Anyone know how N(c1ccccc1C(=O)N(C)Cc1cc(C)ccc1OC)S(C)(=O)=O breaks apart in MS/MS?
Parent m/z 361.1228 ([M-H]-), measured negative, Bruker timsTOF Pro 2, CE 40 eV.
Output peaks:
strong (>30%): 267.114 [C16H15N2O2-] 251.096 [C16H13NO2-] 168.013 [C7H6NO2S-] 163.087 [C9H11N2O-]
medium (5-30%): 361.127 253.100 181.990 [C7H4NO3S-] 148.076 [C9H10NO-] 147.054 145.039 [C8H5N2O-] 107.049 [C7H7O-] 93.997 [CH4NO2S-] 92.050 [C6H6N-] 78.986 [CH3O2S-] 76.971 [CHO2S-]
weak (<5%): 252.091 147.060 139.003 132.046 [C8H6NO-] 107.054
CCS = 184.6
